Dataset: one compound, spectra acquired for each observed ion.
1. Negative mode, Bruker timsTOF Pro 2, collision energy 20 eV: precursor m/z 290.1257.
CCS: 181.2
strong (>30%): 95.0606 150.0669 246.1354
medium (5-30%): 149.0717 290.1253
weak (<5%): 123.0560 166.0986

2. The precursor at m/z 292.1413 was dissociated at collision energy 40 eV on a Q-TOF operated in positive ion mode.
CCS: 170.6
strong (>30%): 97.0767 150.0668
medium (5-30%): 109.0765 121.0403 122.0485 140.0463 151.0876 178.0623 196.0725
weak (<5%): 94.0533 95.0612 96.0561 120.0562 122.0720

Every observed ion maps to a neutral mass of 291.1330 from 290.1257 as [M-H]-, 291.1340 from 292.1413 as [M+H]+.
1. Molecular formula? C13H17N5O3
2. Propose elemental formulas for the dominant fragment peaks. from the [M-H]- precursor, 246.1354 C12H16N5O-, 166.0986 C8H12N3O-, 150.0669 C7H8N3O-, 149.0717 C8H9N2O-, 95.0606 C5H7N2-
3. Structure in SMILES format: Cc1cc(C)n(CCC(=O)Nc2cnn(CC(=O)O)c2)n1
